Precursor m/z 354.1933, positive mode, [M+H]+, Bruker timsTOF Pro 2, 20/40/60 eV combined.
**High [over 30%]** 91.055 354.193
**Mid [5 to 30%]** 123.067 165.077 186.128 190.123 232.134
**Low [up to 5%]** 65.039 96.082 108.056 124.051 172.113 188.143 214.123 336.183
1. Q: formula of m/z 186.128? C13H16N+
2. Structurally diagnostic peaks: 91.055 = benzyl/tropylium
3. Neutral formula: C19H23N5O2
4. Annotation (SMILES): Cn1ccnc1-c1noc(CC2(O)CCCN(Cc3ccccc3)C2)n1
